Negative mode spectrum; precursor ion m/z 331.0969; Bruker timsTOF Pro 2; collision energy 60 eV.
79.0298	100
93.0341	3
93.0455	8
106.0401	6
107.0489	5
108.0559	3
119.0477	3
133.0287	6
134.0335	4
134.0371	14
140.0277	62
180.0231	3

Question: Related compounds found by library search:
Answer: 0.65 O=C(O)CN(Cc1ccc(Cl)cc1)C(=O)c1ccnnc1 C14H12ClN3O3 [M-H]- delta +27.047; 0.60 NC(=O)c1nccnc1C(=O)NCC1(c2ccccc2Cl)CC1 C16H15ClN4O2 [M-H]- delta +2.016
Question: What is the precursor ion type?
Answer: [M-H]-
Question: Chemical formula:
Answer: C16H17ClN4O2
Question: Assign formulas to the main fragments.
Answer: 180.0231 C9H7ClNO-; 140.0277 C7H7ClN-; 106.0401 C5H4N3-; 79.0298 C4H3N2-
Question: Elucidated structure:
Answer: c1c(Cl)ccc(C)c1NC(=O)CN(CC)C(=O)c1cnccn1
